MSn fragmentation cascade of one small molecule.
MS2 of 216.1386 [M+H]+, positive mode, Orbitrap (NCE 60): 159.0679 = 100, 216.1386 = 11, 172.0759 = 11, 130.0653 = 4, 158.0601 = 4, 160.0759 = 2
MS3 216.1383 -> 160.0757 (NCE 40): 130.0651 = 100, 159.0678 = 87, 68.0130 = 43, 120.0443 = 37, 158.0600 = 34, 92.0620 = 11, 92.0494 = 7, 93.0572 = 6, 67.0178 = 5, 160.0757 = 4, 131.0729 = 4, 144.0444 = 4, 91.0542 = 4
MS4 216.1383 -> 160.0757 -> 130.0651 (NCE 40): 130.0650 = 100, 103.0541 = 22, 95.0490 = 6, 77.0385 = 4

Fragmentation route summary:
C14H18NO+ -(C4H8)-> C10H10NO+ -(CH2O)-> C9H8N+
Deduce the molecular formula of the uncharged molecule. C14H17NO. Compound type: Organoheterocyclic compounds / Quinolines and derivatives. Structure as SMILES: CCCCCc1cc(=O)c2ccccc2[nH]1. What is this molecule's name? 2-Pentyl-1H-quinolin-4-one.
